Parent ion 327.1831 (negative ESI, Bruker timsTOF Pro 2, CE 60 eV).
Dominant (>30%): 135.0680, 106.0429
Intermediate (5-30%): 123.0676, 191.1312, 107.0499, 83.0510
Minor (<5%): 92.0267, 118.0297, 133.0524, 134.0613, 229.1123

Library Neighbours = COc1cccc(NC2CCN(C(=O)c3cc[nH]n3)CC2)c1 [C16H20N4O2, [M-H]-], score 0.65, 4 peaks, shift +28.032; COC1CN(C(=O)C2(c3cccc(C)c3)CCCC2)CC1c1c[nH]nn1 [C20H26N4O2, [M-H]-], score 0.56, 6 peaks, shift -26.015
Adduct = [M-H]-
Formula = C18H24N4O2
Fragments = 191.1312 C10H15N4-, 135.0680 C6H7N4-, 123.0676 C5H7N4-, 107.0499 C7H7O-, 106.0429 C5H4N3-
Smiles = CN(Cc1cccc(O)c1)c1cc(N2CCCC(CO)C2)ncn1
